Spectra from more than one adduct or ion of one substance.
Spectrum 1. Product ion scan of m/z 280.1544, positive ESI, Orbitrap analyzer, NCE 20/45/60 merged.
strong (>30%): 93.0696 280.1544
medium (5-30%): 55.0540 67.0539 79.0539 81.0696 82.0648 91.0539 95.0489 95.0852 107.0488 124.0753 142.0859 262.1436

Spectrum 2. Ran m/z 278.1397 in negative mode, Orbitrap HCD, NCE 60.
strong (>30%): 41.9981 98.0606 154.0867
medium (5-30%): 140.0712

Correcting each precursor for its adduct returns 279.1471 from 280.1544 as [M+H]+, 279.1470 from 278.1397 as [M-H]-.
1. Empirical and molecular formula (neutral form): C15H21NO4
2. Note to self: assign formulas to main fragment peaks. from the [M-H]- precursor, 154.0867 C8H12NO2-, 140.0712 C7H10NO2-, 98.0606 C5H8NO-, 41.9981 CNO-
3. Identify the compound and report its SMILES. O=C(NC1CC=CCC1C(=O)O)C1CCC2CC1CO2
